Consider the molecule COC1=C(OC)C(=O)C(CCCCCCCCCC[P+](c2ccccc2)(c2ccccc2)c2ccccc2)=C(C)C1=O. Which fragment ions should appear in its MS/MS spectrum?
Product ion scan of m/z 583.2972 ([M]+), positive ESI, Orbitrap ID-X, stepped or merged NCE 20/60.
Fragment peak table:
# 30-100%
262.091,275.099,289.115,441.271,497.261,583.298
# 5-30%
185.052,199.067,261.083,331.161,345.177,387.225
# 0-5%
183.036,263.098,294.081,317.146
